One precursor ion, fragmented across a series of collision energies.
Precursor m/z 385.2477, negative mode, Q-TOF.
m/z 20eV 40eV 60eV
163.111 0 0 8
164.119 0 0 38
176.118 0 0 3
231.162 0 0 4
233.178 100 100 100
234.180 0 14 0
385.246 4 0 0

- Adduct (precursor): [M-H]-
- What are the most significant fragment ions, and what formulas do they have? 233.178 C13H21N4-; 164.119 C9H14N3-
- Formula: C19H30N8O
- Identify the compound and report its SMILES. CC(NC(=O)N1CCCC(c2n[nH]c(C3CCCCC3)n2)C1)c1nncn1C
